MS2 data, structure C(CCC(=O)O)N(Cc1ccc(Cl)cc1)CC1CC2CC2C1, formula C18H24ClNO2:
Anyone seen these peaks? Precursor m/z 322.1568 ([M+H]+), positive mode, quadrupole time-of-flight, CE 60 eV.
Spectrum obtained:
 ProductMz  rel. int.        ion
================================
   89.0391        162      C7H5+
   99.0001         86
  125.0157        999    C7H6Cl+
Ion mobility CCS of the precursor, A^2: 177.1
